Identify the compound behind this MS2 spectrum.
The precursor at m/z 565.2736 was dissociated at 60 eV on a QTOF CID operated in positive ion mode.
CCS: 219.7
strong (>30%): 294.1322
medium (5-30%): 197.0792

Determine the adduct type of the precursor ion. [2M+Na]+. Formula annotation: C13H21NO5. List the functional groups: carboxylic acid; amide; pyrrolidine. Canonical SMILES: CC(OCC1CCCO1)C(=O)N1CCCC1C(=O)O.
